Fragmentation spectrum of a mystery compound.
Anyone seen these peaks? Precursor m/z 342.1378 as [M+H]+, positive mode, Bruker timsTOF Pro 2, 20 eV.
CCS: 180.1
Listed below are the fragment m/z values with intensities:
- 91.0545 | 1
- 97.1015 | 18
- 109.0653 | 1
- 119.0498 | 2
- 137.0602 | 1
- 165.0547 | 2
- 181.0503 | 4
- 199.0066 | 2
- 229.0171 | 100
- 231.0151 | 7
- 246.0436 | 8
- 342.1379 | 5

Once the [M+H]+ adduct is accounted for, M = 342.1378 - 1.0073 = 341.1305 Da.
Even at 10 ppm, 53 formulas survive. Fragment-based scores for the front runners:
C17H19N5OS -1.5 ppm, 94%
C16H23NO5S +2.4 ppm, 95%
C18H20N3O2P +3.5 ppm, 95%
C17H16FN5O2 +5.0 ppm, 95%
Coverage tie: C16H23NO5S and C18H20N3O2P. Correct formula C16H23NO5S, mass error +2.4 ppm, RDBE 6.
Fragment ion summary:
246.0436 C9H12NO5S+, loss of C7H12
229.0171 C9H9O5S+, loss of C7H15N
97.1015 C7H13+, loss of C9H11NO5S
Formula C16H23NO5S - structure COc1ccc(CC(=O)O)cc1S(=O)(=O)NCC1CCCC1C.
